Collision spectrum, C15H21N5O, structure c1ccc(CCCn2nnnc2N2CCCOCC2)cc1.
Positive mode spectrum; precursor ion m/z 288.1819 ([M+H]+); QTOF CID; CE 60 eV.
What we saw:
65.040 [0.03] = C5H5+, 69.046 [0.06], 77.039 [0.05] = C6H5+, 91.055 [1.00] = C7H7+
CCS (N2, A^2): 163.8
